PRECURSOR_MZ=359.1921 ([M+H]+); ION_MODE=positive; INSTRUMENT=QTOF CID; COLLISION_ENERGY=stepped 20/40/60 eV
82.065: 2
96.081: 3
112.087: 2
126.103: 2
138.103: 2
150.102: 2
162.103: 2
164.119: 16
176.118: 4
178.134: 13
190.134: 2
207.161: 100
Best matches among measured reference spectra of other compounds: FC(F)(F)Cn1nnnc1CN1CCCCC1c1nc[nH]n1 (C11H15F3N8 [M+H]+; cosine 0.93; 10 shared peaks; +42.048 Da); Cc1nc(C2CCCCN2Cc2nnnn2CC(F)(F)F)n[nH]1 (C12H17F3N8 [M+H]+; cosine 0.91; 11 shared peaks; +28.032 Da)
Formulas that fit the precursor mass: C14H21F3N8 (+1.9 ppm), C14H30O10 (+2.6 ppm), C16H27FN4O2S (+2.6 ppm), C11H22N10O4 (+6.3 ppm), C13H31FN4O2S2 (-6.8 ppm); 52 CHNOPSFCl formulas within 10 ppm
Based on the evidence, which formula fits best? C14H21F3N8
Which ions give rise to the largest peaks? 207.161 C11H19N4+, 178.134 C10H16N3+, 164.119 C9H14N3+
Output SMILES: CC(C)c1nc(C2CCCCN2Cc2nnnn2CC(F)(F)F)n[nH]1
